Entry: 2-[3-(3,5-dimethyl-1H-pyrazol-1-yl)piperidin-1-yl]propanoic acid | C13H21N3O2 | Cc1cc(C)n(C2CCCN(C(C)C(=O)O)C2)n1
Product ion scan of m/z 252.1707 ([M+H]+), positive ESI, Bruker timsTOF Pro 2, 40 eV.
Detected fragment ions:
strong (>30%): 83.074 110.097 128.108 156.103
medium (5-30%): 82.066 85.066 96.081 100.076 102.056 128.071 138.092
weak (<5%): 68.051 74.061
